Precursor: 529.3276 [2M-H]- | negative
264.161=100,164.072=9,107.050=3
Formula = C15H23NO3
Name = N-(3-ethyl-2-hydroxypentyl)-3-hydroxy-4-methylbenzamide
Smiles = CCC(CC)C(O)CNC(=O)c1ccc(C)c(O)c1
Instrument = Bruker timsTOF Pro 2
Collision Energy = 20/40/60 eV combined
Ccs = 286.1
